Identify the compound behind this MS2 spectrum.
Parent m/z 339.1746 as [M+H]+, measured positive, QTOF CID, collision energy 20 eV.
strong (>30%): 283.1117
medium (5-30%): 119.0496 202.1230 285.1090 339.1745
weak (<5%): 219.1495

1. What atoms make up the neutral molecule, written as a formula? C17H26N2O3S
2. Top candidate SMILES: c1(C(=O)N2CCCCC2)cccc(CS(=O)(=O)NC(C)(C)C)c1
